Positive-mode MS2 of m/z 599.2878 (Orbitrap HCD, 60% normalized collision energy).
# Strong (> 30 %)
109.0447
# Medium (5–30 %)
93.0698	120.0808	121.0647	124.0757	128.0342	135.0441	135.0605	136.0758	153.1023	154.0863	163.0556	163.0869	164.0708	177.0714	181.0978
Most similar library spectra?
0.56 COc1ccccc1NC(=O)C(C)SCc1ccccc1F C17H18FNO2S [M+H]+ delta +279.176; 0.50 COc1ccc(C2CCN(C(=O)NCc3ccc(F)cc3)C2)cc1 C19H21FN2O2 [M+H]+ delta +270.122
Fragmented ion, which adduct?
[M+H]+
Formula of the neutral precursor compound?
C31H39FN4O7
Precursor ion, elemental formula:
C31H40FN4O7+
Fragment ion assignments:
177.0714 C11H10FO+; 136.0758 C8H10NO+; 135.0605 C9H8F+; 121.0647 C8H9O+; 109.0447 C7H6F+
Class-specific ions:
109.0447 = fluorobenzyl
Proposed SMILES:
CCOC(=O)C=CC(CC1CCNC1=O)NC(=O)C(CC(=O)C(NC(=O)c1cc(C)on1)C(C)C)Cc1ccc(F)cc1
Which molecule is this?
Rupintrivir
